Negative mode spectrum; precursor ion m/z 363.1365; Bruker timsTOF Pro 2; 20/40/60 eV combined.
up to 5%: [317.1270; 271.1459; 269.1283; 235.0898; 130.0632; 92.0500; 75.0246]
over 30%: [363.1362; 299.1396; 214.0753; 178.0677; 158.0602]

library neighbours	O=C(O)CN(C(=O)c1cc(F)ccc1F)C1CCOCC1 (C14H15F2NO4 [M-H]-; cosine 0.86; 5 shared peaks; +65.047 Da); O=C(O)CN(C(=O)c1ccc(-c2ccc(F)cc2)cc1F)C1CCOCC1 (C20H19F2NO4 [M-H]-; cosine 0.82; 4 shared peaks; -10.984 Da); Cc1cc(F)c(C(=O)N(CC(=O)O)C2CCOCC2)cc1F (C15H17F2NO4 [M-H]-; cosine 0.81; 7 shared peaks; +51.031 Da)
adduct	[M-H]-
candidate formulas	C18H21FN2O5 (+0.9 ppm), C11H18F2N8O4 (+5.1 ppm), C18H21F5O2 (-6.6 ppm), C18H22ClFN4O (-7.8 ppm); 94 CHNOPSFCl formulas within 10 ppm
formula	C18H21FN2O5
smiles	O=C(O)CN(C(=O)c1cc(N2CCCC2=O)ccc1F)C1CCOCC1
